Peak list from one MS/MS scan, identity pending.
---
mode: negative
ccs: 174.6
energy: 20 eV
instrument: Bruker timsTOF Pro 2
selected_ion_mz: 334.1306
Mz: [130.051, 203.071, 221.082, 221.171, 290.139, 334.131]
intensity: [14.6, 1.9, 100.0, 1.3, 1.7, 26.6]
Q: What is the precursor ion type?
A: [M-H]-
Q: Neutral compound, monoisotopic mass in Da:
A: 335.1369
Q: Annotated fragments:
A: 221.082 C12H13O4-, 130.051 C5H8NO3-
Q: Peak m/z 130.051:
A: C5H8NO3-
Q: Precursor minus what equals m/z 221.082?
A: C5H7NO2
Q: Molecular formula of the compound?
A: C17H21NO6
Q: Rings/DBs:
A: 8
Q: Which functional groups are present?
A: carboxylic acid, amide, benzene ring, morpholine
Q: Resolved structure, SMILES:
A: O=C(O)C1COCCN1C(=O)CCc1ccc2c(c1)OCCCO2
Q: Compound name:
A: 4-[3-(3,4-dihydro-2H-1,5-benzodioxepin-7-yl)propanoyl]morpholine-3-carboxylic acid
